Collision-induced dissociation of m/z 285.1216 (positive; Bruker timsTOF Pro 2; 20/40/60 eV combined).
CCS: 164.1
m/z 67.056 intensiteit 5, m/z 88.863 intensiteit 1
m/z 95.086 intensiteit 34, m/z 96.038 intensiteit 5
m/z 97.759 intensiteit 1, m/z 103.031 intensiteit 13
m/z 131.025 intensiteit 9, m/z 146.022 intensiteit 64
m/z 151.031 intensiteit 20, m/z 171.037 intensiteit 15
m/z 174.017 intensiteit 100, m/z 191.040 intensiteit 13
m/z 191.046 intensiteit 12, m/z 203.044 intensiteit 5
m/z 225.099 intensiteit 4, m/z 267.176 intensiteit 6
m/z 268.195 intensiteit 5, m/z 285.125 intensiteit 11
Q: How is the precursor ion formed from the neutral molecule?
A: [M+H-H2O]+
Q: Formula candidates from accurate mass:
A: C14H17F3N2O2 (+2.2 ppm), C8H20ClFN6O3 (-6.8 ppm), C7H14F4N8O (+7.3 ppm); 38 CHNOPSFCl formulas within 10 ppm
Q: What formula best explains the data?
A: C14H17F3N2O2
Q: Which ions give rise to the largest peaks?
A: 174.017 C7H3F3NO+; 146.022 C6H3F3N+; 95.086 C7H11+
Q: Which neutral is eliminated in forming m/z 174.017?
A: C7H13N
Q: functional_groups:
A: amide; alcohol; pyridine; trifluoromethyl
Q: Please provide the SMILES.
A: O=C(NCC(O)C1CCCC1)c1cccnc1C(F)(F)F
Q: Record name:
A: N-(2-cyclopentyl-2-hydroxyethyl)-2-(trifluoromethyl)pyridine-3-carboxamide
